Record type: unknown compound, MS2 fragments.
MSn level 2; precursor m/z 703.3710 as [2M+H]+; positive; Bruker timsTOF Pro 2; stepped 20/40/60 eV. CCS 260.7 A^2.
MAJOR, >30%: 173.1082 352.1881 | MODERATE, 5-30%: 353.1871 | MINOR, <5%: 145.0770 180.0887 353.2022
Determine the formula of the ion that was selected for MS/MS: C36H43N14O2+
Which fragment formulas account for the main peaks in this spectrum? 352.1881 C18H22N7O+, 180.0887 C7H10N5O+, 173.1082 C11H13N2+
Proposed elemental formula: C18H21N7O
What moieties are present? methoxy; benzene ring; imidazole; pyrimidine
Can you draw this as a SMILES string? c1c(COC)nc2ncnn2c1NC(C)c1nc2ccccc2n1CC
